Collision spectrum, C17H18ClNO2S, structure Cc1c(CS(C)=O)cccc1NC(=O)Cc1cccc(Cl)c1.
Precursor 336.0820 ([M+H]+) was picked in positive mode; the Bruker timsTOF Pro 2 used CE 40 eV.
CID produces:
| m/z | rel. int. |
|---|---|
| 272.0841 | 3 |
| 254.0728 | 2 |
| 125.0155 | 28 |
| 120.0812 | 100 |
| 118.0654 | 2 |
| 103.0544 | 6 |
| 93.0698 | 2 |
CCS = 175.5
